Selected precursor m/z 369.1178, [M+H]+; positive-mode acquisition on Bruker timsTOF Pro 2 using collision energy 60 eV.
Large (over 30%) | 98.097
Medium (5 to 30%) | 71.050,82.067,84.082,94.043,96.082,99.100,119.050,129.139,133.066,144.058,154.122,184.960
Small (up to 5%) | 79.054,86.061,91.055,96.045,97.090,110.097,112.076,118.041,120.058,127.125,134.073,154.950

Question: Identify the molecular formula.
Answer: C17H25BrN2O2
Question: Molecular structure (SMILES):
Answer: CNCC1CCCN(C(=O)CCCOc2ccccc2Br)C1
